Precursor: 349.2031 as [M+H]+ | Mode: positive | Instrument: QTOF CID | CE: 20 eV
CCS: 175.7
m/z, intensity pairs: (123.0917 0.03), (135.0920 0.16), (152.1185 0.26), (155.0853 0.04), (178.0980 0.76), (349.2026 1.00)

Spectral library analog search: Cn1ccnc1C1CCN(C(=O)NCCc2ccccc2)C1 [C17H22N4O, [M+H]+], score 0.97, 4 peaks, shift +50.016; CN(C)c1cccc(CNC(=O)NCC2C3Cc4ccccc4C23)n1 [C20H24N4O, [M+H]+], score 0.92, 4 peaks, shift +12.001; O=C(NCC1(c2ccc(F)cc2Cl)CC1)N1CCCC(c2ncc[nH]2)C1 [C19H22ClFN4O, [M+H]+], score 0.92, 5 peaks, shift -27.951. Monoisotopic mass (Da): 348.1950. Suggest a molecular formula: C21H24N4O. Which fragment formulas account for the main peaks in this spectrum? 178.0980 C9H12N3O+; 155.0853 C12H11+; 152.1185 C8H14N3+; 135.0920 C8H11N2+. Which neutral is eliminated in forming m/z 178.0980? C12H13N. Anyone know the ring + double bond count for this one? 12. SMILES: C(Cc1ccc2ccccc2c1)NC(=O)N1CCC(c2cnn(C)c2)C1.
